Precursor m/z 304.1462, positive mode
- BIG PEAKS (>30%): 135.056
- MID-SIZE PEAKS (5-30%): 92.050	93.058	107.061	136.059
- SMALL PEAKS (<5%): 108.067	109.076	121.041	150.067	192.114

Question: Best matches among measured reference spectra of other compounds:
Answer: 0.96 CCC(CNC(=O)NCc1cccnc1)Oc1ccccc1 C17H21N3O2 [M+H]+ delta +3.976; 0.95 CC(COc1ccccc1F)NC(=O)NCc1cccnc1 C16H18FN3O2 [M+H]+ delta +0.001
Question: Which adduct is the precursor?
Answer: [M+H]+
Question: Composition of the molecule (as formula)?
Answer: C16H18FN3O2
Question: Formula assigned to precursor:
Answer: C16H19FN3O2+
Question: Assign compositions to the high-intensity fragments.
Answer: 109.076 C6H9N2+
Question: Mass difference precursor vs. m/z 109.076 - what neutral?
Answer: C10H10FNO2
Question: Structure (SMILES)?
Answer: CC(CNC(=O)NCc1cccnc1)Oc1cccc(F)c1
Question: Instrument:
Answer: Bruker timsTOF Pro 2
Question: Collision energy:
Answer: 40 eV
Question: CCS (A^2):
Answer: 164.5
